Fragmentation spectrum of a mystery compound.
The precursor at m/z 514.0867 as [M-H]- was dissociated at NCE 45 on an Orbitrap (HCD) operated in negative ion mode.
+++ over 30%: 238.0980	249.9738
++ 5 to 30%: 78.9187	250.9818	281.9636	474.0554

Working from [M-H]-: M = 514.0867 + 1.0073 = 515.0940 Da.
Allowing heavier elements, C26H22BrN5O2 fits at -3.3 ppm (RDBE 18).
Observed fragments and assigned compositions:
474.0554 C23H17BrN5O2-, loss of C3H4
250.9818 C10H8BrN2O-, loss of C16H13N3O
238.0980 C14H12N3O-, loss of C12H9BrN2O
78.9187 Br-, loss of C26H21N5O2; bromide
Fragments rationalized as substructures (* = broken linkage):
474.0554 *N(Cc1cc2c(=O)nc(C)[nH]c2cc1Br)c1ccc(C(=O)NCc2cccnc2)cc1
250.9818 *Cc1cc2c(=O)nc(C)[nH]c2cc1Br
Pretty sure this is C#CCN(Cc1cc2c(=O)nc(C)[nH]c2cc1Br)c1ccc(C(=O)NCc2cccnc2)cc1 - formula checks out as C26H22BrN5O2.
